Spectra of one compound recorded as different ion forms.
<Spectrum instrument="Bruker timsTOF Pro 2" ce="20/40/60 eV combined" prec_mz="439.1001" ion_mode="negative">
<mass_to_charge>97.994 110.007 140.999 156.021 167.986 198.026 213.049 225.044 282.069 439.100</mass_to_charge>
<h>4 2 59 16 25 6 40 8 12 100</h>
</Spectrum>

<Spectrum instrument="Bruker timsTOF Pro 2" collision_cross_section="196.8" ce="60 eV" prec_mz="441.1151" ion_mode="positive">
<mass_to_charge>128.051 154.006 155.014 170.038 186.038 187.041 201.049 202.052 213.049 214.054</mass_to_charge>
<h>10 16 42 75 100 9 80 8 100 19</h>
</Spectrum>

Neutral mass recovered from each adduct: 440.1074 from 439.1001 as [M-H]-; 440.1078 from 441.1151 as [M+H]+.
formula	C22H21ClN4O2S
fragments	from the [M+H]+ precursor, 213.049 C12H9N2S+; 201.049 C11H9N2S+; 154.006 C7H5ClNO+
smiles	COc1ccc(Cl)cc1NC(=O)CN(C)Cc1c(-c2ccccc2)nc2sccn12
